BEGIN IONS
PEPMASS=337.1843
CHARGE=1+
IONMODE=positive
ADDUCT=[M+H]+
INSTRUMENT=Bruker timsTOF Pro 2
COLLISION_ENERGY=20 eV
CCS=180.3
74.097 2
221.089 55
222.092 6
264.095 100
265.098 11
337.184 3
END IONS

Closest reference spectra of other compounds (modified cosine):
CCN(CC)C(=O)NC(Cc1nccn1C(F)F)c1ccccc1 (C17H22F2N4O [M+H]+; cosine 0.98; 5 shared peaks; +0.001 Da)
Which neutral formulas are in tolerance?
C17H22F2N4O (+2.5 ppm), C11H24F4N4O3 (-4.3 ppm), C12H25FN6O2S (+7.9 ppm), C19H25FO4 (+9.9 ppm); 30 CHNOPSFCl formulas within 10 ppm
Composition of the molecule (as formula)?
C17H22F2N4O
State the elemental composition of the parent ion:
C17H23F2N4O+
Fragmentation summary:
264.095 C13H12F2N3O+, 221.089 C12H11F2N2+
2D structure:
CC(C)N(C)C(=O)NC(Cc1nccn1C(F)F)c1ccccc1
